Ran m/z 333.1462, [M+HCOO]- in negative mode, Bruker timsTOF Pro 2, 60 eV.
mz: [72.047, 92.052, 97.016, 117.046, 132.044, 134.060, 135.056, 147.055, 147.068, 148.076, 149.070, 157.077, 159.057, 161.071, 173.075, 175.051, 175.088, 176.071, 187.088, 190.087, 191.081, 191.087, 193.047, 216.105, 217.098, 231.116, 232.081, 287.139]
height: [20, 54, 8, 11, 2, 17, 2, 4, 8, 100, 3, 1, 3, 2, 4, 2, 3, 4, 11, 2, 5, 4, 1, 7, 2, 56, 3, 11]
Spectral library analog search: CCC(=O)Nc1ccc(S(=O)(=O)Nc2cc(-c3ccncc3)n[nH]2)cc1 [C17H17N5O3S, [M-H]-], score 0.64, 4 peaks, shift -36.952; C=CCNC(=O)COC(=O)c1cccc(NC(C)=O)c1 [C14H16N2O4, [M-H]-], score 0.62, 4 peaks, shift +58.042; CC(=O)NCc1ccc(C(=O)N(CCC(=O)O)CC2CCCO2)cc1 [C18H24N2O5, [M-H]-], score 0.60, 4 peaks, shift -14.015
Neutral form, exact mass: 288.1474
Composition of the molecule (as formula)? C16H20N2O3
Fragment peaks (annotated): 231.116 C13H15N2O2-; 148.076 C9H10NO-; 92.052 C6H6N-
How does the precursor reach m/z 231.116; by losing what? C4H6O3
Please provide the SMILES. CCC(=O)Nc1cccc(C(=O)NC2CC3CCC2O3)c1
